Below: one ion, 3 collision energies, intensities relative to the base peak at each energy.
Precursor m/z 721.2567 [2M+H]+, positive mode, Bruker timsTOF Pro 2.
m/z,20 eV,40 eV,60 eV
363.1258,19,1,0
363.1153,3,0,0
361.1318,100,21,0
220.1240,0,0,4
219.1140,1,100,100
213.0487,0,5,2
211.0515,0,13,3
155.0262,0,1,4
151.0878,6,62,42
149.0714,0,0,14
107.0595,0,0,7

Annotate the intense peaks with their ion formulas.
361.1318 C19H22ClN2O3+, 149.0714 C8H9N2O+
What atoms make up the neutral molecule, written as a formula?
C19H21ClN2O3
Compound:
4-(4-chloro-2-methylphenoxy)-N-(4-acetamidophenyl)butanamide
Assigned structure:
CC(=O)Nc1ccc(NC(=O)CCCOc2ccc(Cl)cc2C)cc1
